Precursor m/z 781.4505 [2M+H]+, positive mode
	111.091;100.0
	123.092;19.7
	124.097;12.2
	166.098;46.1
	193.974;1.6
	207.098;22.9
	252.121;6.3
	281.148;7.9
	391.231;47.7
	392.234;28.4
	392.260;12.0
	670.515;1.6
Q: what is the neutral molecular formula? C21H28F2N4O. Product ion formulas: 207.098 C13H13F2+, 166.098 C8H12N3O+, 111.091 C6H11N2+. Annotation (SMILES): Cc1nn(C)c(C)c1CNC(=O)N1CCC(CCc2ccc(F)cc2F)CC1. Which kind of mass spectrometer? Bruker timsTOF Pro 2. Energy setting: 60 eV. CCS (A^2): 289.8.
